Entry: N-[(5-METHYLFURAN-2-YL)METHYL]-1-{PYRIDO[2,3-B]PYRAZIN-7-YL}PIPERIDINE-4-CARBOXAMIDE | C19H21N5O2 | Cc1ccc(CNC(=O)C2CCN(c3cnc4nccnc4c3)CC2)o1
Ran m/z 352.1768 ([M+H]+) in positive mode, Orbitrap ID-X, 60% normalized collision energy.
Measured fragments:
Low abundance [up to 5%]	43.018
Less abundant [5 to 30%]	213.114 / 159.067
Abundant [over 30%]	95.049
